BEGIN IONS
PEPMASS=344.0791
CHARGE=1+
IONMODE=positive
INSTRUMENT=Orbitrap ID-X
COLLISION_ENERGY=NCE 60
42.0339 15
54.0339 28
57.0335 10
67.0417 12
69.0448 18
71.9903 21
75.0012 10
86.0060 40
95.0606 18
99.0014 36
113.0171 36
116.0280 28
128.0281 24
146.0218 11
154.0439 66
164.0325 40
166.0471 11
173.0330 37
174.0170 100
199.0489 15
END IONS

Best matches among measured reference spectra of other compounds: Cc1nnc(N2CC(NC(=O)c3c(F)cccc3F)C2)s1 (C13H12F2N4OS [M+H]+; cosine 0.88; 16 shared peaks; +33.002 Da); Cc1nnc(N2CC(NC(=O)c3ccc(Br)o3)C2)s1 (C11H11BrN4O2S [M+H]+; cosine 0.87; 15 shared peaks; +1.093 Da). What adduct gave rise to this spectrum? [M+H]+. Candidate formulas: C13H12F3N5OS (+1.0 ppm), C11H19Cl2F4NO2 (-3.1 ppm), C16H11F2N5S (+4.4 ppm); 45 CHNOPSFCl formulas within 5 ppm. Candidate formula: C13H12F3N5OS. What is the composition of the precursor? C13H13F3N5OS+. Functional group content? amide, pyridine, trifluoromethyl. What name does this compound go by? N-[1-(5-Methyl-1,3,4-thiadiazol-2-yl)azetidin-3-yl]-6-(trifluoromethyl)pyridine-3-carboxamide. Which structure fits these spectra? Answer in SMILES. c1cc(C(=O)NC2CN(c3nnc(C)s3)C2)cnc1C(F)(F)F.
